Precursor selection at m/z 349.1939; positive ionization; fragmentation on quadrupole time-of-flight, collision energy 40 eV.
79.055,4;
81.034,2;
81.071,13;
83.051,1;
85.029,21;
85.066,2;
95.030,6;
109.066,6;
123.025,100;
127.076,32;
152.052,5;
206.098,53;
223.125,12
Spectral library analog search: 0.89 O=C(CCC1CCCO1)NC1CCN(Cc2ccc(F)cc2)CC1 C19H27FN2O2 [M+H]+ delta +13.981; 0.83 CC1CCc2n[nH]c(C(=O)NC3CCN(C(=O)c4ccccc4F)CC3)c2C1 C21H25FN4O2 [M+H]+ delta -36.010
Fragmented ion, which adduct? [M+H]+
Neutral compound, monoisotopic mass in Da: 348.1849
Formulas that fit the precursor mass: C19H28N2O2S (-1.5 ppm), C19H25FN2O3 (+4.9 ppm), C14H23F3N6O (-5.5 ppm), C22H24N2O2 (+8.2 ppm); 42 CHNOPSFCl formulas within 10 ppm
What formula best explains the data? C19H25FN2O3
Going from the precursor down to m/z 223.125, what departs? C7H10O2
Canonical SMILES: O=C(CCC1CCCO1)NC1CCN(C(=O)c2ccccc2F)CC1
